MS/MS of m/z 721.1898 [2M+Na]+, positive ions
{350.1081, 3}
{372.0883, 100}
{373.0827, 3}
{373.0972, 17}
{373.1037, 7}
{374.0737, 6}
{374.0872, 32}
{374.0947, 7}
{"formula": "C17H17ClFN3O2", "groups": "amide; benzene ring; pyridine; morpholine; aryl fluoride; aryl chloride", "smiles": "CNC(=O)c1cc(N2CCOC(c3ccc(F)c(Cl)c3)C2)ccn1", "instrument": "Bruker timsTOF Pro 2", "collision_energy": "20 eV", "ccs": "264.4"}
